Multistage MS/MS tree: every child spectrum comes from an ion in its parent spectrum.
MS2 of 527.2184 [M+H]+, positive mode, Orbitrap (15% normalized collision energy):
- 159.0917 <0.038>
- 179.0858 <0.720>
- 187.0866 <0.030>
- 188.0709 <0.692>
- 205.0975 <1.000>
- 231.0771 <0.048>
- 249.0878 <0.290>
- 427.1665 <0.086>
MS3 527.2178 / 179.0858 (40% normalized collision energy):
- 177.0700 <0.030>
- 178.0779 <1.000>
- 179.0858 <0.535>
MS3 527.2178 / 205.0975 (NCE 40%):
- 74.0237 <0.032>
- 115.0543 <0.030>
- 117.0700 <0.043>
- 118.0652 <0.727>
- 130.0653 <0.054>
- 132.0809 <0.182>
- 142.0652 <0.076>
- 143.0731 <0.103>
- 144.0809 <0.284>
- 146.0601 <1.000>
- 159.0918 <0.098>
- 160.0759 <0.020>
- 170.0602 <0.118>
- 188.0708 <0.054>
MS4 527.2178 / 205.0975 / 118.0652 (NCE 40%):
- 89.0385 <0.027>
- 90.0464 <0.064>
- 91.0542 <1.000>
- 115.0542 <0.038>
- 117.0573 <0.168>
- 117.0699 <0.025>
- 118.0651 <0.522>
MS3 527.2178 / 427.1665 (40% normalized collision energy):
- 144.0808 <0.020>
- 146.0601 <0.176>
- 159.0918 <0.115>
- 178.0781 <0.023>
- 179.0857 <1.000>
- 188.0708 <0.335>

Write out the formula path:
C31H31N2O6+, minus C17H20N2O6 gives C14H11+
C31H31N2O6+, minus C20H18O4 gives C11H13N2O2+, minus C3H5NO2 gives C8H8N+
C31H31N2O6+, minus C5H8O2 gives C26H23N2O4+
Which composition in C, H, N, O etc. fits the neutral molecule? C31H30N2O6. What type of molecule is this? Fluorenes. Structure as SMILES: CC(C)(C)OC(=O)n1cc(CC(NC(=O)OCC2c3ccccc3-c3ccccc32)C(=O)O)c2ccccc21. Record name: Fmoc-D-Trp(Boc)-OH.
